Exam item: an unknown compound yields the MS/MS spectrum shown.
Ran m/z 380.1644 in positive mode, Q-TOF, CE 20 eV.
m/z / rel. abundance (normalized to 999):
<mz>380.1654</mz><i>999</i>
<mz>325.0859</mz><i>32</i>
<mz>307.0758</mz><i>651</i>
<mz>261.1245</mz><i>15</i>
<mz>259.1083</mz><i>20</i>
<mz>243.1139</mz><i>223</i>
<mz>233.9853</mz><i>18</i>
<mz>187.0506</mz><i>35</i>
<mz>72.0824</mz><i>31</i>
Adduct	[M+H]+
Formula	C18H25N3O4S
Smiles	CCN(CC)S(=O)(=O)c1ccc2nc(O)cc(C(=O)NCC(C)C)c2c1
